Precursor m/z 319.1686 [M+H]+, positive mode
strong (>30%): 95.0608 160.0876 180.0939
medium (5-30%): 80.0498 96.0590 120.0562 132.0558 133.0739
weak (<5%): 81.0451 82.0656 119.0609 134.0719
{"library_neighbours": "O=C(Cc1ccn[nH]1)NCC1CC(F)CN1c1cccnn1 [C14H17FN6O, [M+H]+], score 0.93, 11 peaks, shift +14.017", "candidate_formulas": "C7H21ClF2N10 (+1.9 ppm), C13H24FN4O2P (-2.4 ppm), C15H19FN6O (+2.8 ppm), C10H19F5N6 (+6.9 ppm); 33 CHNOPSFCl formulas within 10 ppm", "formula": "C15H19FN6O", "fragments": "180.0939 C9H11FN3+; 132.0558 C7H6N3+; 95.0608 C5H7N2+; 82.0656 C5H8N+; 81.0451 C4H5N2+; 80.0498 C5H6N+", "smiles": "Cn1cc(CC(=O)NCC2CC(F)CN2c2cccnn2)cn1", "name": "N-{[(2S,4S)-4-fluoro-1-(pyridazin-3-yl)pyrrolidin-2-yl]methyl}-2-(1-methyl-1H-pyrazol-4-yl)acetamide", "instrument": "Bruker timsTOF Pro 2", "collision_energy": "60 eV", "ccs": "173.8"}
